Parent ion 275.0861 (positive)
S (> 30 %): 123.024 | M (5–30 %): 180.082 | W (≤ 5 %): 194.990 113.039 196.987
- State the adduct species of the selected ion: [M+H]+
- What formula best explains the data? C11H15FN2O3S
- SMILES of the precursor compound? CN(CCNS(C)(=O)=O)C(=O)c1ccc(F)cc1
- Instrument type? Orbitrap ID-X
- Energy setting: NCE 30%
